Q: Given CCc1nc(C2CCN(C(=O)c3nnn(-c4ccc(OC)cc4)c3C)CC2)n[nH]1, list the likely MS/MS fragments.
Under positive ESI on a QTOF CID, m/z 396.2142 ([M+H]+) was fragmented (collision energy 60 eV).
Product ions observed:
77.0390, 0.06 C6H5+; 98.0722, 0.05 C4H8N3+; 117.0586, 0.14; 122.0608, 0.05; 124.0877, 0.11 C6H10N3+; 136.0879, 0.07 C7H10N3+; 145.0531, 0.26 C7H5N4+; 147.0689, 1.00 C7H7N4+; 148.0769, 0.21; 160.0769, 0.17; 164.1195, 0.10 C9H14N3+; 173.0488, 0.23; 174.0931, 0.14; 175.0637, 0.18 C8H7N4O+; 188.0714, 0.13; 190.0876, 0.11
